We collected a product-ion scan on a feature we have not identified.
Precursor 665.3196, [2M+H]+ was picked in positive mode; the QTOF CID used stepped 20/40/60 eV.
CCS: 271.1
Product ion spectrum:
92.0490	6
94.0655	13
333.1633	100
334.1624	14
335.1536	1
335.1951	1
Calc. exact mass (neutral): 332.1558. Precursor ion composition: C36H49N4O4S2+. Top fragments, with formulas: 333.1633 C18H25N2O2S+; 94.0655 C6H8N+; 92.0490 C6H6N+. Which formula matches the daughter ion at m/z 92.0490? C6H6N+. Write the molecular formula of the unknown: C18H24N2O2S. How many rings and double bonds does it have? 8. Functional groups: sulfone, secondary amine, benzene ring, pyridine. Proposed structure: c1(S(=O)(=O)CCNCc2cccnc2)ccc(C(C)(C)C)cc1.
